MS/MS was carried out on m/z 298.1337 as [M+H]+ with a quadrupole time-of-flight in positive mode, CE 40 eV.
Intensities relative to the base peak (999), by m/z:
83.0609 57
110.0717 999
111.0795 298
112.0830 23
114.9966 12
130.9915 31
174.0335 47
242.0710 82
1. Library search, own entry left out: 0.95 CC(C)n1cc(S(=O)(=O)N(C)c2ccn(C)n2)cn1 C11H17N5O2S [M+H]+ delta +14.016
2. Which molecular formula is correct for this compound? C12H19N5O2S
3. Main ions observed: 242.0710 C8H12N5O2S+; 174.0335 C5H8N3O2S+; 130.9915 C3H3N2O2S+; 110.0717 C5H8N3+; 83.0609 C4H7N2+
4. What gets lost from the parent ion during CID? C4H8 (butene) to 242.0710
5. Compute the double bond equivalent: 6
6. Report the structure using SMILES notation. S(=O)(=O)(Nc1cc(C)nn1C)c1cnn(C(C)(C)C)c1
